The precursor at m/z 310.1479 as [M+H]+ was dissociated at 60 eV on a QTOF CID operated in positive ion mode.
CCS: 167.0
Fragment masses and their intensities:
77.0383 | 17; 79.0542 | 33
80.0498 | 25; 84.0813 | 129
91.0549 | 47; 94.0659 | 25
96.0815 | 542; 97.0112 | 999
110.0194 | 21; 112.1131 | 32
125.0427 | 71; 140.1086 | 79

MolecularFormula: C16H23NO3S. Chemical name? 3-{1-[2-methyl-3-(thiophen-2-yl)propanoyl]piperidin-3-yl}propanoic acid. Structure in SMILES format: CC(Cc1cccs1)C(=O)N1CCCC(CCC(=O)O)C1.
